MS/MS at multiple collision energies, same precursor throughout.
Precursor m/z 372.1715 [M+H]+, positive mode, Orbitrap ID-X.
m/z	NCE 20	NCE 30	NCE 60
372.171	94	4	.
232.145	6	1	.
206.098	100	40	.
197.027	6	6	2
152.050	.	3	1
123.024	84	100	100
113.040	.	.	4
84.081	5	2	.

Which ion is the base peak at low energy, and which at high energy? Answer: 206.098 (C12H13FNO+) and 123.024 (C7H4FO+), respectively.
Question: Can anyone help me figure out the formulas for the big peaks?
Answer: 206.098 C12H13FNO+; 123.024 C7H4FO+
Question: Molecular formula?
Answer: C20H22FN3O3
Question: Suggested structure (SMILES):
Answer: O=C(NC1CCN(C(=O)c2ccccc2F)CC1)c1onc2c1CCCC2
